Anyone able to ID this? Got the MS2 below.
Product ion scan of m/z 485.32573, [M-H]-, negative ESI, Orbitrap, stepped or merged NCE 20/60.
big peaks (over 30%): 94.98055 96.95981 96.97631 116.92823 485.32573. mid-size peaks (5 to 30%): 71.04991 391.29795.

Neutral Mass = 486.3345
Formula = C30H46O5
Np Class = Terpenoids; Triterpenoids
Groups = carboxylic acid; ketone; alcohol
Smiles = CC1(C)CCC2(C(=O)O)CCC3(C)C(=CCC4C5(C)C(=O)CC(O)C(C)(CO)C5CCC43C)C2C1
Name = 1-oxo-3beta,23-dihydroxyolean-12-en-28-oic acid
